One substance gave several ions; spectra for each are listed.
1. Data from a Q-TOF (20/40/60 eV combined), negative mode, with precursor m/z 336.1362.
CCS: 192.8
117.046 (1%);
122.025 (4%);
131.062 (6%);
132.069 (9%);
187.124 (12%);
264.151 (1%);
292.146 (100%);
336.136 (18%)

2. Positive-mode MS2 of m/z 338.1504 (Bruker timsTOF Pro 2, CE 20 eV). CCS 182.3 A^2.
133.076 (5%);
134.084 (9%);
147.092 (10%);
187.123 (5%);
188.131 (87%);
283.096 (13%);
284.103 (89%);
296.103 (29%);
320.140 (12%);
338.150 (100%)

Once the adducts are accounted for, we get 337.1435 from 336.1362 as [M-H]-; 337.1431 from 338.1504 as [M+H]+.
1. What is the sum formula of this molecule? C19H19N3O3
2. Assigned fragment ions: from the [M-H]- precursor, 292.146 C18H18N3O-, 187.124 C12H15N2-, 132.069 C8H8N2-, 131.062 C8H7N2-, 122.025 C6H4NO2-
3. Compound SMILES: O=C(O)c1ccc(C(=O)N2CCN(CC3CC3)c3ccccc32)nc1
